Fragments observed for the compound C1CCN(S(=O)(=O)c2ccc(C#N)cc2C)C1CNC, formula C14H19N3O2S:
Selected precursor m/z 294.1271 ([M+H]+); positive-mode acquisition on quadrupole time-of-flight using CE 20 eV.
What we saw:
strong (>30%): 263.0854 [C13H15N2O2S+] 294.1277 [C14H20N3O2S+]
medium (5-30%): 116.0500 [C8H6N+] 180.0120 [C8H6NO2S+] 209.0385 [C9H9N2O2S+]
weak (<5%): 84.0812 [C5H10N+] 98.0966 [C6H12N+]
